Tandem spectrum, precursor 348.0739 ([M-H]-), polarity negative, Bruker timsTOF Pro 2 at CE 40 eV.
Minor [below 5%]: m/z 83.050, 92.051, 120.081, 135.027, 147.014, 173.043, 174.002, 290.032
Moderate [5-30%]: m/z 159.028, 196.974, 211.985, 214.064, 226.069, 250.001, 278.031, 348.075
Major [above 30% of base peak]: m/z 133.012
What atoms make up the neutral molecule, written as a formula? C17H19NO3S2
Translate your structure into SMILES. O=S(=O)(NC1C2CCOC2C12CCC2)c1csc2ccccc12
Identity: N-{4-oxaspiro[bicyclo[3.2.0]heptane-6,1'-cyclobutan]-7-yl}-1-benzothiophene-3-sulfonamide
